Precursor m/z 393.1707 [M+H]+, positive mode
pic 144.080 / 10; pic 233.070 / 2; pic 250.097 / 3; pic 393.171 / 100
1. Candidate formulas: C25H20N4O (-0.7 ppm), C24H24O5 (+2.7 ppm), C11H27Cl2FN8O2 (+4.1 ppm), C15H26F5N2O2P (-4.5 ppm); 60 CHNOPSFCl formulas within 5 ppm
2. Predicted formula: C25H20N4O
3. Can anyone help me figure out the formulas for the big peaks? 144.080 C10H10N+
4. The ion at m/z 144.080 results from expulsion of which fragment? C15H11N3O
5. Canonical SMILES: O=C(NCCc1c[nH]c2ccccc12)c1cc(-c2cccnc2)nc2ccccc12
6. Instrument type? Orbitrap ID-X
7. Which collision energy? 20% (normalized)
